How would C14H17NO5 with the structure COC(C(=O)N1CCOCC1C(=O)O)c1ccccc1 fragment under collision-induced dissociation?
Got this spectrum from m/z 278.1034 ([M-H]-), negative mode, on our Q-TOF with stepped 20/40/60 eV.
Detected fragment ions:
(77.0384,4.6)
(121.0652,35.9)
(130.0507,13.6)
(149.0242,12.3)
(165.0555,100.0)
(219.0895,20.2)
(234.1137,5.0)
(278.1040,7.6)
Collision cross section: 165.5
